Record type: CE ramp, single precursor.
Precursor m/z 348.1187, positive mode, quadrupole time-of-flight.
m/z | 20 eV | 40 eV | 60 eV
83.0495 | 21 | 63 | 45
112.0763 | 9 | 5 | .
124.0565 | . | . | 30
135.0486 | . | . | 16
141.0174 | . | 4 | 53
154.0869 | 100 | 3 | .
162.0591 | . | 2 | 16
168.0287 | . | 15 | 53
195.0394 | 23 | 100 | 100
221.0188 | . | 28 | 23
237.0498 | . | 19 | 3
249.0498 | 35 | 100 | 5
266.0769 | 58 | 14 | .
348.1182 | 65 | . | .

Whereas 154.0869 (C8H12NO2+) is the most intense fragment under gentle conditions, 195.0394 (C9H8FN2S+) prevails under harsh ones.
ADDUCT: [M+H]+
FORMULA: C17H18FN3O2S
SMILES: CC1CC1C(=O)NCCC(=O)Nc1scnc1-c1ccc(F)cc1
